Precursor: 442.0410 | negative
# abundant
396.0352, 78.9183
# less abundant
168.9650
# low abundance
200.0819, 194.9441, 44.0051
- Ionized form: [M+HCOO]-
- What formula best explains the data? C19H16BrN3O2
- Fragmentation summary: 396.0352 C19H15BrN3O2-, 168.9650 C7H6Br-, 78.9183 Br-
- From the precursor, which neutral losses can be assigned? CH2O2 (formic acid from the adduct) to 396.0352
- Peaks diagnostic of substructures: 78.9183 = bromide
- Degrees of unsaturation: 13
- Structure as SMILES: Cn1nc(-c2ccc(NC(=O)Cc3ccc(Br)cc3)cc2)ccc1=O
- MS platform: Orbitrap ID-X, MSn scans merged into one pseudo-MS2
- CE: merged NCE 15/20/40/60
